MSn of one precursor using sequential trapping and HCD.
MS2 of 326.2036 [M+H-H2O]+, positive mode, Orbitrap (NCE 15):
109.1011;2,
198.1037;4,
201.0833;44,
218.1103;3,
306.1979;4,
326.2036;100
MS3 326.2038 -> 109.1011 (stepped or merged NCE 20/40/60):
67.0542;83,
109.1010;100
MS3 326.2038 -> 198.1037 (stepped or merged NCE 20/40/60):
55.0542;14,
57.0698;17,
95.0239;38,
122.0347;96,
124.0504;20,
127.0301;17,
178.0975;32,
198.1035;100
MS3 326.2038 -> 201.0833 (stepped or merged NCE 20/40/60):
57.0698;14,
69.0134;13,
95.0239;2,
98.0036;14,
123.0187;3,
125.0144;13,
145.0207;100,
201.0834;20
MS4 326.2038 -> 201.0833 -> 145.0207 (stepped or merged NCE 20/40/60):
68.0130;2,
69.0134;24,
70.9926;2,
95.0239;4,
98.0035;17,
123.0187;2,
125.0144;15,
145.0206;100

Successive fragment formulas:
C17H26F2N3O+ -(C9H13F2N3O)-> C8H13+
C17H26F2N3O+ -(C8H13F)-> C9H13FN3O+
C17H26F2N3O+ -(C8H15N)-> C9H11F2N2O+ -(C4H8)-> C5H3F2N2O+
FORMULA: C17H27F2N3O2
SMILES: CC(C)Cn1ncc(C(=O)NCC2(O)CCCCCC2)c1C(F)F
